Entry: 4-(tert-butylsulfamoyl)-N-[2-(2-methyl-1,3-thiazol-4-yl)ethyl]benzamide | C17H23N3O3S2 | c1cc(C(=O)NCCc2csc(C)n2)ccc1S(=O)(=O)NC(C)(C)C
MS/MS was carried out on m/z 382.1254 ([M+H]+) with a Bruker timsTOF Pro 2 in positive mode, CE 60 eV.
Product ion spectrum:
mass/charge	rel. int.
65.039	0.08
74.015	0.06
75.023	0.50
85.011	0.49
87.007	0.02
92.050	0.22
93.034	0.32
107.013	0.04
108.045	0.16
109.029	0.12
120.045	0.63
121.029	0.91
126.038	0.39
138.985	0.33
156.012	0.26
184.007	1.00
186.004	0.07
CCS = 200.8
